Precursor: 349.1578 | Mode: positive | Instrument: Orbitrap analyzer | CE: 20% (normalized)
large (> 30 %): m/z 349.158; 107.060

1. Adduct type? [M+H]+
2. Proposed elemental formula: C18H24N2O3S
3. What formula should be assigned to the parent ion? C18H25N2O3S+
4. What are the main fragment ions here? 107.060 C6H7N2+
5. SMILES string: CCOc1cc(C)c(S(=O)(=O)NCc2ccncc2)cc1C(C)C
